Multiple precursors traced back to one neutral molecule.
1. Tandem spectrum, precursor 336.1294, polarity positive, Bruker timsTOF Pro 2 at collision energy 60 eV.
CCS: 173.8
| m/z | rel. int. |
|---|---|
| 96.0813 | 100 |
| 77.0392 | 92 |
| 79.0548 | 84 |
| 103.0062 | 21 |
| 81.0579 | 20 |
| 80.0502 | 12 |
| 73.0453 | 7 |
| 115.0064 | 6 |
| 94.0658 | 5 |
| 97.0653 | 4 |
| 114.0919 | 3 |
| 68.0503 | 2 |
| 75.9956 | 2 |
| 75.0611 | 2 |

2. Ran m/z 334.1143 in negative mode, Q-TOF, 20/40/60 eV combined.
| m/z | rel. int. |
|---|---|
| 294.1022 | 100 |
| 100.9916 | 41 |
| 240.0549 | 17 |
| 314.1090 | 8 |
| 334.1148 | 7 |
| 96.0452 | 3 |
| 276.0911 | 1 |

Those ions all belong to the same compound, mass 335.1221 from 336.1294 as [M+H]+, 335.1216 from 334.1143 as [M-H]-.
- Identify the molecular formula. C14H20ClF2N3O2
- Which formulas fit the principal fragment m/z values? from the [M+H]+ precursor, 103.0062 C3H4ClN2+; 97.0653 C6H9O+; 96.0813 C6H10N+; 81.0579 C5H7N+; 73.0453 C4H6F+
- In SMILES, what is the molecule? C1C(Cn2cc(Cl)cn2)CC(O)C1NC(=O)CC(F)(F)CC
